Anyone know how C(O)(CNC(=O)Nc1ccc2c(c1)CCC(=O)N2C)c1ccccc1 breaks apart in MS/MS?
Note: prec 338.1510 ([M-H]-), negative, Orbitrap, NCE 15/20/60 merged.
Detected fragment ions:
| m/z | rel. int. |
|---|---|
| 41.9981 | 211 |
| 134.0608 | 36 |
| 160.0635 | 289 |
| 162.0558 | 999 |
| 175.0875 | 83 |
| 338.1507 | 24 |
